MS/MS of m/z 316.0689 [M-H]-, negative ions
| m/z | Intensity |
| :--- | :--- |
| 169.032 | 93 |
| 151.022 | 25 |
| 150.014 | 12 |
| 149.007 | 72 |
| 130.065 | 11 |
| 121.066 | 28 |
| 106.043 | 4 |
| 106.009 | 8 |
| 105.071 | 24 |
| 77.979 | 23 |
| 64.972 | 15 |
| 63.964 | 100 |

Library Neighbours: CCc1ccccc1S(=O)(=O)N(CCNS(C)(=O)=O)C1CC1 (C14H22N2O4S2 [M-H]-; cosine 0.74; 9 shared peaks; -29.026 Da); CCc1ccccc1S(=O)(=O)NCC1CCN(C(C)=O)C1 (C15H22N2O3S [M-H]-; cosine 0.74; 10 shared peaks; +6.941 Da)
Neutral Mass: 317.0756
Formula: C13H19NO4S2
Fragments: 169.032 C8H9O2S-; 151.022 C8H7OS-; 150.014 C8H6OS-; 149.007 C8H5OS-; 105.071 C8H9-; 77.979 CH2O2S-; 64.972 HO2S-; 63.964 O2S-
Smiles: CCc1ccccc1S(=O)(=O)NC1CS(=O)(=O)C1(C)C
Instrument: Bruker timsTOF Pro 2
Collision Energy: 60 eV
Ccs: 168.0
